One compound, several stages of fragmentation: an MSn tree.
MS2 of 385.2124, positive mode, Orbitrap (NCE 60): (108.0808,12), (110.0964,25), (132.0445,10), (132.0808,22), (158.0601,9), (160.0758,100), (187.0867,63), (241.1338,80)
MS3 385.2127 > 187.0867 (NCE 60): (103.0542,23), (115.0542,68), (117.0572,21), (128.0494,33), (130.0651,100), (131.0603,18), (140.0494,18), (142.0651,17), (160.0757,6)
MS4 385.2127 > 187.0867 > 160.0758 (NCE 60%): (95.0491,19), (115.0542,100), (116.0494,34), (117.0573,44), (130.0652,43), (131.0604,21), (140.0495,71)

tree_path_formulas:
C22H29N2O4+ -(C11H18O3)-> C11H11N2O+ -(CHN)-> C10H10NO+
Q: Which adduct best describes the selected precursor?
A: [M+H]+
Q: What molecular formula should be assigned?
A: C22H28N2O4
Q: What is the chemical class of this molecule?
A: Organoheterocyclic compounds / Indolizidines
Q: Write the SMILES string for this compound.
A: CCC1CN2CCC3(C(=O)Nc4ccccc43)C2CC1C(=COC)C(=O)OC
Q: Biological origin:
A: Uncaria rhynchophylla, Uncaria tomentosa and others
